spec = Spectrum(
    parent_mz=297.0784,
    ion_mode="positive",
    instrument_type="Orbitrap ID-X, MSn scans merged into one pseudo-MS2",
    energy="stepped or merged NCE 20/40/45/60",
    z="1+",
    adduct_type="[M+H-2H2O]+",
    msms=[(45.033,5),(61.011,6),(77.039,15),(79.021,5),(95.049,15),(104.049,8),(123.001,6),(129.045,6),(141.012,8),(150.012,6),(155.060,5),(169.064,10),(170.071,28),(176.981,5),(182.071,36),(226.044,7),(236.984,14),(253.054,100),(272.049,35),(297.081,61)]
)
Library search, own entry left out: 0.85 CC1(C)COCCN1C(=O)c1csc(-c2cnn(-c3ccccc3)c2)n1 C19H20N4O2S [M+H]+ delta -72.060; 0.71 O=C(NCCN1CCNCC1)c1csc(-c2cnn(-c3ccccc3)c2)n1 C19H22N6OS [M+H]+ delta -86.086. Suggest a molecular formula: C17H17ClN2O3. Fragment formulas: 129.045 C8H5N2+; 104.049 C7H6N+; 77.039 C6H5+. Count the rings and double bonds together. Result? 10. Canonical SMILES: Cc1ccc(Cl)cc1NC(=O)c1ccnc(OC2CCOC2)c1.
